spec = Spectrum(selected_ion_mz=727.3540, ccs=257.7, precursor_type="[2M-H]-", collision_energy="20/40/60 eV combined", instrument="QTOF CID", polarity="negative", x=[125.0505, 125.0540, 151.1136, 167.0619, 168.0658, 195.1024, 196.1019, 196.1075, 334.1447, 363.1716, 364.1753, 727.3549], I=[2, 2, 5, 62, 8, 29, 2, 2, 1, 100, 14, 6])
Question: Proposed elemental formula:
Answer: C19H25FN2O4
Question: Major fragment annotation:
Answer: 195.1024 C11H15O3-
Question: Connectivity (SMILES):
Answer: CC(=O)Nc1ccc(F)c(NC(=O)C(C)(CC(=O)O)C2CCCCC2)c1
Question: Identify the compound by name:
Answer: 3-cyclohexyl-3-[(5-acetamido-2-fluorophenyl)carbamoyl]-3-methylpropanoic acid
